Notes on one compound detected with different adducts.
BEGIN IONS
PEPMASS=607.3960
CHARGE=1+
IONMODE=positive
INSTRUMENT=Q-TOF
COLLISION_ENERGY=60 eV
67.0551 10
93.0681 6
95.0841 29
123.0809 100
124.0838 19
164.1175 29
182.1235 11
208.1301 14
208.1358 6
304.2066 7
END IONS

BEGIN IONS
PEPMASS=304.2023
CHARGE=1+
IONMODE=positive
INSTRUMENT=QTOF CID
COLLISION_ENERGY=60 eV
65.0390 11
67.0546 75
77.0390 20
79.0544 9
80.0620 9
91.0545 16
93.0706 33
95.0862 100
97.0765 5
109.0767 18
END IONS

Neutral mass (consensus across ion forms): 303.1944 from 607.3960 as [2M+H]+, 303.1950 from 304.2023 as [M+H]+
Q: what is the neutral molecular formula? C17H25N3O2
Which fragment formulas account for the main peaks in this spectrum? from the [2M+H]+ precursor, 164.1175 C9H14N3+; 123.0809 C8H11O+; 95.0841 C7H11+; 93.0681 C7H9+; 67.0551 C5H7+
Structure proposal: Cc1c(C2OCCC2NC(=O)C2=CCCCCC2)cnn1C
